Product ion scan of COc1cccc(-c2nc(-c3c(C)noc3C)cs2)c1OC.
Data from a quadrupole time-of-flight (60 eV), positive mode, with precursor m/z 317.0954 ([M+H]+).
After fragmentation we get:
> 30 %: [85.0109, 110.0065, 112.0223, 113.0081, 120.0449, 186.0394, 187.0347, 190.0330 [C10H8NOS+], 198.0256, 213.0492, 214.0398, 217.0438, 229.0438, 241.0445 [C13H9N2OS+], 259.0538 [C13H11N2O2S+]]
